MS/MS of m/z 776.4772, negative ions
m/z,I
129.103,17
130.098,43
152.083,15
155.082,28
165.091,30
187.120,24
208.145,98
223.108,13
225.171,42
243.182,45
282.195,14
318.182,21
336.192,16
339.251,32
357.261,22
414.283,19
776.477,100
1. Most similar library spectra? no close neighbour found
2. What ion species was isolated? [M-H]-
3. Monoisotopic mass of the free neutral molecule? 777.4861
4. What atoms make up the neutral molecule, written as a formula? C36H63N11O8
5. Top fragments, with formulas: 243.182 C11H23N4O2-, 208.145 C11H18N3O-, 130.098 C5H12N3O-
6. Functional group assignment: amide, primary amine, guanidine, furan
7. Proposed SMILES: CCC(C)C(NC(=O)C(CC(C)C)NC(=O)c1ccco1)C(=O)NCC(=O)NC(CCCN=C(N)N)C(=O)NC(CC(C)C)C(=O)NC(CCCN)C(N)=O
8. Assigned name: 2-furoyl-LIGRLO-amide
9. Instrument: Orbitrap ID-X
10. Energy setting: merged NCE 20/45/60
